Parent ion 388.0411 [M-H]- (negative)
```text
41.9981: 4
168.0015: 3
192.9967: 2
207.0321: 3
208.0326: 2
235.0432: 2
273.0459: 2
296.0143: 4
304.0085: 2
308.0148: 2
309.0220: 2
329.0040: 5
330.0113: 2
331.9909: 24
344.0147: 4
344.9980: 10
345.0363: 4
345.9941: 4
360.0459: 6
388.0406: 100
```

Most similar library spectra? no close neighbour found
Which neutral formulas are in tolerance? C19H14Cl2FN3O (-3.6 ppm), C15H17FNO6PS (-3.7 ppm), C19H13ClFNO5 (+4.5 ppm); 98 CHNOPSFCl formulas within 5 ppm
Predicted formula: C19H14Cl2FN3O
MS2 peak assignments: 360.0459 C18H13Cl2FN3-; 345.0363 C18H12Cl2FN2-; 344.9980 C17H8Cl2FN2O-; 344.0147 C17H9Cl2FN3-; 329.0040 C17H8Cl2FN2-
Which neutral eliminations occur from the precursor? CO (carbon monoxide) to 360.0459; CHNO (isocyanic acid) to 345.0363
Is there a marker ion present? 41.9981 = cyanate
Class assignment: Harmala alkaloids
Structure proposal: CC1Cc2c([nH]c3cc(Cl)c(F)cc23)C2(N1)C(=O)Nc1ccc(Cl)cc12
Compound: Cipargamin
Instrument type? Orbitrap ID-X
Collision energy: NCE 20/45/60 merged
